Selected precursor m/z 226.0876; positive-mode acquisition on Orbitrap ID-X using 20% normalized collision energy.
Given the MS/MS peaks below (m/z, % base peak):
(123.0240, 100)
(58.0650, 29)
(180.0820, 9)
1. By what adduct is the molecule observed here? [M+H]+
2. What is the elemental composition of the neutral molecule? C11H12FNO3
3. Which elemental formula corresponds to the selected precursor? C11H13FNO3+
4. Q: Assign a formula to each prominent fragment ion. 180.0820 C10H11FNO+, 123.0240 C7H4FO+, 58.0650 C3H8N+
5. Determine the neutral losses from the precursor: CH2O2 (formic acid (or H2O + CO)) to 180.0820
6. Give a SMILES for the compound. CC(C)(NC(=O)c1ccc(F)cc1)C(=O)O
